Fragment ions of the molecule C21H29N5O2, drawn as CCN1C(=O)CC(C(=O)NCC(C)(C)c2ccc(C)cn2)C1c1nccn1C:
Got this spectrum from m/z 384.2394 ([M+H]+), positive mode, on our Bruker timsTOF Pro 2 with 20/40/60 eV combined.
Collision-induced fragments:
strong (>30%): 148.1124 [C10H14N+] 191.1183 [C11H15N2O+] 384.2397 [C21H30N5O2+]
medium (5-30%): 121.0766 [C7H9N2+] 138.0554 [C7H8NO2+] 138.1030 [C7H12N3+] 149.0713 [C8H9N2O+] 220.1084 [C11H14N3O2+]
Collision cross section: 188.7
